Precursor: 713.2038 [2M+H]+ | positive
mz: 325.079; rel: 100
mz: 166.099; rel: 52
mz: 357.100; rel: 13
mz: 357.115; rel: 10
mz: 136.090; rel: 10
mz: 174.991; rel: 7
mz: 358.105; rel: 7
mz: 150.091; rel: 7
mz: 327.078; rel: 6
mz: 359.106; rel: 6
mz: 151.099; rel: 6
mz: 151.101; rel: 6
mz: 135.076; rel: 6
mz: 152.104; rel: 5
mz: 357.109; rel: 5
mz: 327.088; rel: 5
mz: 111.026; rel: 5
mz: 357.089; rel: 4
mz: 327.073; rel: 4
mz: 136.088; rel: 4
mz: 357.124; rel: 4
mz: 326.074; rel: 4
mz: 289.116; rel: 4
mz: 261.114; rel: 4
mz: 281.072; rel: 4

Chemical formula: C14H20N4O3S2. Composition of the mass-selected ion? C28H41N8O6S4+. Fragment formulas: 325.079 C13H17N4O2S2+; 151.099 C7H11N4+; 111.026 C6H7S+. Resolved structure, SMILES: COCc1nc2n(n1)CCCC2NS(=O)(=O)c1cc(C)sc1C. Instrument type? Bruker timsTOF Pro 2. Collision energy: 60 eV. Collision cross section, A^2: 248.8.
